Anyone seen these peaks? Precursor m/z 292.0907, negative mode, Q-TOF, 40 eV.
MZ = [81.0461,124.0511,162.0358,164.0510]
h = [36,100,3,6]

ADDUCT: [M-H]-
FORMULA: C14H13F2N3O2
GROUPS: amide, benzene ring, pyrimidine, aryl fluoride
NAME: 3-(2,5-difluorophenyl)-N-(6-methyl-2-oxo-1,2-dihydropyrimidin-4-yl)propanamide
SMILES: Cc1cc(NC(=O)CCc2cc(F)ccc2F)nc(=O)[nH]1
